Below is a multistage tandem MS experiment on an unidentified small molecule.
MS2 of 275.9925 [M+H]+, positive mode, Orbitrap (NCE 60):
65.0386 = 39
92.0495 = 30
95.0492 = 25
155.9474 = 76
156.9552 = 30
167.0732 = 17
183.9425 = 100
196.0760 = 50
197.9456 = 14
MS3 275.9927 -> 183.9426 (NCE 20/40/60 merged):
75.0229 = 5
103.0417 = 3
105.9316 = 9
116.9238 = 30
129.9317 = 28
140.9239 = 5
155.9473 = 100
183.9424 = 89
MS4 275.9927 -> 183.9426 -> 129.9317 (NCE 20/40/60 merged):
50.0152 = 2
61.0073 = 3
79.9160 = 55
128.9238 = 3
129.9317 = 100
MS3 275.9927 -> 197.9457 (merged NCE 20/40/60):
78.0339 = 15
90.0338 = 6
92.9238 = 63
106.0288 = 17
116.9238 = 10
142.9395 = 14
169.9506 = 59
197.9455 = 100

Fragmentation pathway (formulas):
C13H10NOSe+ -(C6H6)-> C7H4NOSe+
Which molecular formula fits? C13H9NOSe. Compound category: Benzenoids / Benzene and substituted derivatives. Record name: ebselen. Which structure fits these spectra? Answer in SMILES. O=c1c2ccccc2[se]n1-c1ccccc1.
